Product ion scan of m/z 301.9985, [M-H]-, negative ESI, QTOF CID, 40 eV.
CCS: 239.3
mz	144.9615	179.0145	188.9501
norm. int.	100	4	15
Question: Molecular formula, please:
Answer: C12H11Cl2NO4
Question: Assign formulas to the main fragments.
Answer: 144.9615 C6H3Cl2-
Question: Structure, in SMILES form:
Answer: O=C(O)C1COCCN1C(=O)c1cc(Cl)ccc1Cl
